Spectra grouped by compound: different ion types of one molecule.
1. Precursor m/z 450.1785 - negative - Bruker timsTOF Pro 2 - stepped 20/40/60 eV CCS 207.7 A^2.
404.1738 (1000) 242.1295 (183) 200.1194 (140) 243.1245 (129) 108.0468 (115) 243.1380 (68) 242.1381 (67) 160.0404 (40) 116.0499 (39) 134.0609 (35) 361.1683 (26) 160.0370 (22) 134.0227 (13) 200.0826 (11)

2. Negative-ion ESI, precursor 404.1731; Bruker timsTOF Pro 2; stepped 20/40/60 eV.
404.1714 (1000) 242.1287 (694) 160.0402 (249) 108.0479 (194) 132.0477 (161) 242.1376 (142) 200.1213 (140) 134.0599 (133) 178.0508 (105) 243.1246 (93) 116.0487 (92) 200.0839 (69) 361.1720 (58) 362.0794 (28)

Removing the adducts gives 405.1803 from 450.1785 as [M+HCOO]-; 405.1804 from 404.1731 as [M-H]-.
Empirical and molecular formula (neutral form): C22H23N5O3
What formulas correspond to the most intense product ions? from the [M+HCOO]- precursor, 404.1738 C22H22N5O3-; 243.1245 C13H15N4O-; 242.1295 C14H16N3O-; 200.1194 C12H14N3-; 108.0468 C6H6NO-
What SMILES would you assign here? CC(C)n1ncc2c(C(=O)N3CC(C(N)=O)Oc4ccccc43)cc(C3CC3)nc21
